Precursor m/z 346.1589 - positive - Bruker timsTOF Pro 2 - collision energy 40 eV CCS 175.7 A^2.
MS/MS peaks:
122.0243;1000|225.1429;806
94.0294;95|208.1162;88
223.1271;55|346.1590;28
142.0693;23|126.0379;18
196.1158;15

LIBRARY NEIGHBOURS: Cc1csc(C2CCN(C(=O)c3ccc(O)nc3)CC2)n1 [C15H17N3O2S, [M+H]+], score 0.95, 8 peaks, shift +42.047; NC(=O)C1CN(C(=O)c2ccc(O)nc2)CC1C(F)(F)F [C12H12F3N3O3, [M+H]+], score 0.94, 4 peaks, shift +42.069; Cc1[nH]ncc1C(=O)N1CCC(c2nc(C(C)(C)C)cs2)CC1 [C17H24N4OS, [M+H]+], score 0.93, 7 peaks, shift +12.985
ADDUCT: [M+H]+
NEUTRAL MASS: 345.1511
CANDIDATE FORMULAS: C18H23N3O2S (+1.5 ppm), C15H24FN3O3S (-1.8 ppm), C20H24ClNO2 (+6.0 ppm); 58 CHNOPSFCl formulas within 10 ppm
FORMULA: C18H23N3O2S
GROUPS: amide; pyridine; piperidine; thiazole
SMILES: CC(C)(C)c1csc(C2CCN(C(=O)c3cccnc3O)CC2)n1
